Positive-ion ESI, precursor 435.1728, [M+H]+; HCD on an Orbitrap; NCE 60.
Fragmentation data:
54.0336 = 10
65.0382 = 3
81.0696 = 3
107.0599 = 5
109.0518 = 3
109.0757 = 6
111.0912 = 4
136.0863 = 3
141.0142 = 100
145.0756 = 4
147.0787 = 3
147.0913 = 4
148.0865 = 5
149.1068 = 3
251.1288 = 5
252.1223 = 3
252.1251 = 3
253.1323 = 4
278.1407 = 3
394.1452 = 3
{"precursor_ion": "C23H21F2N6O+", "formula": "C23H20F2N6O", "rdbe": "16", "groups": "amide, aniline nitrogen, benzene ring, pyrazole, aryl fluoride", "smiles": "N(C(=O)c1c(F)cccc1F)c1ccc(Nc2ccc(-n3nc(C)c(C)c3C)nn2)cc1"}
